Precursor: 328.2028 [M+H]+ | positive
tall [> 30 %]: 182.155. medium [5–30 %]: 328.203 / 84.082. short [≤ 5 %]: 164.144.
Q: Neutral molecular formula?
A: C19H25N3O2
Q: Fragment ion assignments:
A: 182.155 C11H20NO+; 84.082 C5H10N+
Q: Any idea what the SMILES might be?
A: OC1CCCCC1C1CCCN1Cc1nnc(-c2ccccc2)o1
Q: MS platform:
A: Bruker timsTOF Pro 2
Q: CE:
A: 20 eV
Q: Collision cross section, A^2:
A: 184.0
